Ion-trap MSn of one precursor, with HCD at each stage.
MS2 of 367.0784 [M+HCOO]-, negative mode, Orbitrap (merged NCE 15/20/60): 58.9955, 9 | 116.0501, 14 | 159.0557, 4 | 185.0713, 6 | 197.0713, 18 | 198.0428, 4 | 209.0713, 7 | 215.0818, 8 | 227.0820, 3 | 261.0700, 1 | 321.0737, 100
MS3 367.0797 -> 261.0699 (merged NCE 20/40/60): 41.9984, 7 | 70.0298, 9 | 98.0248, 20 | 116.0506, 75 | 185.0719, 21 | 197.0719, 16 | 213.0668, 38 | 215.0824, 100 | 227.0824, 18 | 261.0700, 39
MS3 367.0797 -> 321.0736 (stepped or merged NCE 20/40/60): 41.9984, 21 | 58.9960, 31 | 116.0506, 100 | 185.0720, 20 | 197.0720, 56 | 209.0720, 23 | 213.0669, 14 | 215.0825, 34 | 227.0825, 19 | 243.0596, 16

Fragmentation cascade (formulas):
C16H19N2O4S2- -(C3H6O2S)-> C13H13N2O2S-
C16H19N2O4S2- -(CH2O2)-> C15H17N2O2S2-
Molecular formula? C15H18N2O2S2
Proposed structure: C1SCCSCC1(O)CNC(=O)c1cc2ccccc2[nH]1
